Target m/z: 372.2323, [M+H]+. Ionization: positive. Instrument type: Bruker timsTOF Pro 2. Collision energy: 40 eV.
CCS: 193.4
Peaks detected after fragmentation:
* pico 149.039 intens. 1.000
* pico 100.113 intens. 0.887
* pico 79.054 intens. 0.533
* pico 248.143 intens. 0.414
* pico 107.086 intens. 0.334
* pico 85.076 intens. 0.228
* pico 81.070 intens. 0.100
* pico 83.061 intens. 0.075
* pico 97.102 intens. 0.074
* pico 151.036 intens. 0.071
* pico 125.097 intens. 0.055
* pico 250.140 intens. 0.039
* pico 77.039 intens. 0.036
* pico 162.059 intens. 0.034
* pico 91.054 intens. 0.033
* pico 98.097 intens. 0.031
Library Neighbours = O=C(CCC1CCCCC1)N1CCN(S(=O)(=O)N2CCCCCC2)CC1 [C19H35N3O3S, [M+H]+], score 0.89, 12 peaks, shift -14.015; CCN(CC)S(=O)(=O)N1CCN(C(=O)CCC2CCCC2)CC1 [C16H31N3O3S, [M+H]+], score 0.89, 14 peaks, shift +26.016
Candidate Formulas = C18H33N3O3S (+2.0 ppm), C15H31F2N3O5 (+5.0 ppm), C18H30FN3O4 (+8.1 ppm), C16H32F3N3OS (+8.6 ppm), C14H35ClN5O2P (+9.0 ppm); 38 CHNOPSFCl formulas within 10 ppm
Formula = C18H33N3O3S
Precursor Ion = C18H34N3O3S+
Fragments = 107.086 C8H11+, 100.113 C6H14N+, 85.076 C4H9N2+, 81.070 C6H9+, 79.054 C6H7+
Groups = amide; sulfonamide; piperazine
Smiles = C(CC(=O)N1CCN(S(=O)(=O)N2CCCCCC2)CC1)C1CCCC1
Name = 1-[4-(azepane-1-sulfonyl)piperazin-1-yl]-3-cyclopentylpropan-1-one
